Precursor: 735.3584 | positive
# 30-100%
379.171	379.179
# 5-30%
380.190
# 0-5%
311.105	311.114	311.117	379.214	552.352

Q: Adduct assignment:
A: [2M+Na]+
Q: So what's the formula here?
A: C19H24N4O3
Q: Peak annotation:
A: 311.114 C16H15N4O3+
Q: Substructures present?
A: amide, methoxy, pyridine, pyrrolidine, imidazole
Q: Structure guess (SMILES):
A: C1CCC(Oc2ccc(C(=O)N3CC(OC)CC3c3ncc[nH]3)cn2)C1
Q: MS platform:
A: Bruker timsTOF Pro 2
Q: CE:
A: 20/40/60 eV combined
Q: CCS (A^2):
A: 284.5
